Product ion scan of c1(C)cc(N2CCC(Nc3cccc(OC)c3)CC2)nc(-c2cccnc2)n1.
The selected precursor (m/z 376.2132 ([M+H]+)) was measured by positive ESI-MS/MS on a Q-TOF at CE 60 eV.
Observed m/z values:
105.0452 18; 170.0717 49; 171.0790 29; 172.0863 15; 199.0982 100; 211.0985 23; 225.1142 30; 253.1452 26
